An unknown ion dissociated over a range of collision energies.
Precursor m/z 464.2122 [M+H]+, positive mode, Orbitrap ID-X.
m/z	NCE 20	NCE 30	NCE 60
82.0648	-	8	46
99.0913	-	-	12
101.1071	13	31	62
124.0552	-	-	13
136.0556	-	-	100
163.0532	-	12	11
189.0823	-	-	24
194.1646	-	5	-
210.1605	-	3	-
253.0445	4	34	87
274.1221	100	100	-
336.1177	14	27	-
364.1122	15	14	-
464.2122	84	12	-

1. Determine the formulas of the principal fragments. 364.1122 C17H19FN3O3S+; 336.1177 C16H19FN3O2S+; 274.1221 C11H20N3O3S+; 253.0445 C11H10FN2O2S+; 189.0823 C11H10FN2+; 163.0532 C5H11N2O2S+; 101.1071 C5H13N2+; 99.0913 C5H11N2+
2. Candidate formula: C22H30FN5O3S
3. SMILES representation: c1(C)c(S(=O)(=O)N2CCC(C(=O)N3CCN(C)CC3)CC2)c(C)nn1-c1ccc(F)cc1
4. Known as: 1-(1-{[1-(4-FLUOROPHENYL)-3,5-DIMETHYL-1H-PYRAZOL-4-YL]SULFONYL}PIPERIDINE-4-CARBONYL)-4-METHYLPIPERAZINE
